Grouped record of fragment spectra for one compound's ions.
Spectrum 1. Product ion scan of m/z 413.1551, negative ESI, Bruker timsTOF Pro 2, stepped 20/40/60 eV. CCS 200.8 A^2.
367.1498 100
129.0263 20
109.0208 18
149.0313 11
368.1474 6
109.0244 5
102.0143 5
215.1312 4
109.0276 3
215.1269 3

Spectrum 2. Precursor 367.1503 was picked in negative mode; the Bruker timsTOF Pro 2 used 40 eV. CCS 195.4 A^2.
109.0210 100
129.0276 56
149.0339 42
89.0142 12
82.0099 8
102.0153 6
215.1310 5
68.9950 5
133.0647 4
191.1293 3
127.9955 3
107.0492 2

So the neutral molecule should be 368.1569 from 413.1551 as [M+HCOO]-, 368.1576 from 367.1503 as [M-H]-.
Formula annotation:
C16H19F3N6O
For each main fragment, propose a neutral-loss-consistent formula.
from the [M+HCOO]- precursor, 367.1498 C16H18F3N6O-, 149.0313 C5H4F3N2-, 129.0263 C5H3F2N2-, 109.0208 C5H2FN2-
Structure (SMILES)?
CN1CCN(c2ccc(NC(=O)c3cnn(CC(F)(F)F)c3)cn2)CC1
